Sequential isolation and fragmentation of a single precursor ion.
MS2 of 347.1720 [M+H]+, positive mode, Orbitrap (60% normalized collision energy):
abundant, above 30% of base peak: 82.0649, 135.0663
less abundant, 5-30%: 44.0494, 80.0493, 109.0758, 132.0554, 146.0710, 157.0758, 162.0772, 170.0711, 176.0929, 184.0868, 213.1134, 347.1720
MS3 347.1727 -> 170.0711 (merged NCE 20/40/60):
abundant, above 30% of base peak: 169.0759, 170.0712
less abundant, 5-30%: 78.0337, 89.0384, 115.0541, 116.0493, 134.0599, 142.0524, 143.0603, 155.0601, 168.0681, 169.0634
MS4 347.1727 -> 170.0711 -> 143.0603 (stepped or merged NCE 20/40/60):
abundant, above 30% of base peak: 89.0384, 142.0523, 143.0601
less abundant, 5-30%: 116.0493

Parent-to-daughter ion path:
C18H19N8+ -(C8H11N5)-> C10H8N3+ -(CHN)-> C9H7N2+
1. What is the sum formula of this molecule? C18H18N8
2. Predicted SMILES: Cc1nnc2ccc(N3CC4CN(c5cccnc5C#N)CC4C3)nn12
